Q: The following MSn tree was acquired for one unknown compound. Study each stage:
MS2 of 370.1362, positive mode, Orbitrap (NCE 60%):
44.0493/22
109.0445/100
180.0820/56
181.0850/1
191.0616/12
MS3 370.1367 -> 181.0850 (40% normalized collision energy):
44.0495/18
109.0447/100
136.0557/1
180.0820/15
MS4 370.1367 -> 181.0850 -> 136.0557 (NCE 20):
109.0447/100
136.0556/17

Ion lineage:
C20H18F2N3O2+ -(C12H7F2)-> C8H11N3O2+
Adduct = [M+H]+
Formula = C20H17F2N3O2
Smiles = O=C(Cc1ccc(F)cc1)NCCOc1ccc(-c2ccc(F)cc2)nn1
